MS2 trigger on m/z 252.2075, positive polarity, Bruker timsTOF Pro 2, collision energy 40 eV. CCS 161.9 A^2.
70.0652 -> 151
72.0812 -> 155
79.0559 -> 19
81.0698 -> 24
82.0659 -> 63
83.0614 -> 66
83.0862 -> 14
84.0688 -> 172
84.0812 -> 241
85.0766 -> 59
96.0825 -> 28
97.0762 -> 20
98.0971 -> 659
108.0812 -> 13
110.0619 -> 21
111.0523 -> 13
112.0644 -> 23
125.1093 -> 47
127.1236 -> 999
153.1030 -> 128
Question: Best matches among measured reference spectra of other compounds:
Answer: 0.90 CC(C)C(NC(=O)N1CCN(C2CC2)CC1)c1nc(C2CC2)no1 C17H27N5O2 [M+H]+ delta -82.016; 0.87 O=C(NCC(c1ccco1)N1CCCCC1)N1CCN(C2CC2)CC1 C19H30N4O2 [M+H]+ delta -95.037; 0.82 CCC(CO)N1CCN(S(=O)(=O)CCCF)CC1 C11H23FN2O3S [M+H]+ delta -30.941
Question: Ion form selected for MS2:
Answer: [M+H]+
Question: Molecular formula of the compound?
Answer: C14H25N3O
Question: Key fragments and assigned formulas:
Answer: 127.1236 C7H15N2+; 98.0971 C6H12N+; 84.0812 C5H10N+; 84.0688 C4H8N2+; 72.0812 C4H10N+
Question: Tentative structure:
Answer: CCC1(CNC(=O)N2CCN(C3CC3)CC2)CC1
